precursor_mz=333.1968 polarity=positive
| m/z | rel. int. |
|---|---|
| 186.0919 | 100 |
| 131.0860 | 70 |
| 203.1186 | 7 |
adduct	[M+H]+
formula	C22H24N2O
groups	amide, benzene ring, indole
name	4-(1H-indol-3-yl)-N-[(1R)-1,2,3,4-tetrahydronaphthalen-1-yl]butanamide
smiles	c1ccc2[nH]cc(CCCC(=O)NC3CCCc4ccccc43)c2c1
instrument	Bruker timsTOF Pro 2
collision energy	20 eV
ccs	178.1
